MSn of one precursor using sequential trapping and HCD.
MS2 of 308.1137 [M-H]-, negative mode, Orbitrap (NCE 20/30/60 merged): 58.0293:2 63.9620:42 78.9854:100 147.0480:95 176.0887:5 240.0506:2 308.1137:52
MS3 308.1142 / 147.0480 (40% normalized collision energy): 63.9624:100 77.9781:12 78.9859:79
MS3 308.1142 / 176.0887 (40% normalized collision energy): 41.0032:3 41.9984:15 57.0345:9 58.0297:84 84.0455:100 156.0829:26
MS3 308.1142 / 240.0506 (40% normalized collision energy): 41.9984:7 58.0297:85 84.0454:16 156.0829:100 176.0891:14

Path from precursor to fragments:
C13H20F2NO3S-, minus C7H9F2NO gives C6H11O2S-
C13H20F2NO3S-, minus C5H8O2S gives C8H12F2NO-
Which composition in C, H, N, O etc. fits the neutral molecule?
C13H21F2NO3S
SMILES:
O=S(=O)(CC(=O)NC1CCC(F)(F)CC1)C1CCCC1
